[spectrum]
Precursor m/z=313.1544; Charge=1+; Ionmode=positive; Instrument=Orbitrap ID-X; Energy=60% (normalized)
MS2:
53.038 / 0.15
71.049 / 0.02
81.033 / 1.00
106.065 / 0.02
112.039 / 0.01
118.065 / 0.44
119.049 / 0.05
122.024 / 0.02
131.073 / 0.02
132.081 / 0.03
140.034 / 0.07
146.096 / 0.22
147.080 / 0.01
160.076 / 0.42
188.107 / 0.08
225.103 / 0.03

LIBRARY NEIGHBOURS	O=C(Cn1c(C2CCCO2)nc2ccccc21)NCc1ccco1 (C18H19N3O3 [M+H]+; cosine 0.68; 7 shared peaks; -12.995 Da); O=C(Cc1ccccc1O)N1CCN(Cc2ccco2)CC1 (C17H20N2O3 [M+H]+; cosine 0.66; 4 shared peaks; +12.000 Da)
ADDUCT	[M+H]+
CANDIDATE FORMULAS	C18H20N2O3 (-0.9 ppm), C10H22ClFN6O2 (-1.8 ppm), C13H21ClN6O (+1.9 ppm); 19 CHNOPSFCl formulas within 5 ppm
FORMULA	C18H20N2O3
SMILES	CC(=O)Nc1ccc(C2(C(=O)NCc3ccco3)CCC2)cc1
NAME	1-(4-ACETAMIDOPHENYL)-N-[(FURAN-2-YL)METHYL]CYCLOBUTANE-1-CARBOXAMIDE
